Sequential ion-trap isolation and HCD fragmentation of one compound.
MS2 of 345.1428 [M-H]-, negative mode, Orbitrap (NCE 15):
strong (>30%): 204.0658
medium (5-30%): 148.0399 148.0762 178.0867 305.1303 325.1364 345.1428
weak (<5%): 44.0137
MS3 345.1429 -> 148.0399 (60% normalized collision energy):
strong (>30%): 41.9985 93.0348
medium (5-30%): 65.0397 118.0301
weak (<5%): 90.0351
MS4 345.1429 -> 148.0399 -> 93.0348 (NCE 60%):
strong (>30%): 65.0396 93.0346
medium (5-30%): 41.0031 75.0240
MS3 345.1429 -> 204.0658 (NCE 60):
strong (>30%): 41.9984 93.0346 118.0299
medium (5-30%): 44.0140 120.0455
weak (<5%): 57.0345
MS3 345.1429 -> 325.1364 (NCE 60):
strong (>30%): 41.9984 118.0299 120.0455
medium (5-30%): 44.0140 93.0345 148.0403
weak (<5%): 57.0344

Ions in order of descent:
C16H20F3N2O3- -(C8H14F3NO)-> C8H6NO2- -(C2HNO)-> C6H5O-
C16H20F3N2O3- -(C5H10F3N)-> C11H10NO3-
C16H20F3N2O3- -(FH)-> C16H19F2N2O3-
FORMULA	C16H21F3N2O3
SMILES	CC(C)C(NC(=O)NC1c2ccccc2OCC1CO)C(F)(F)F
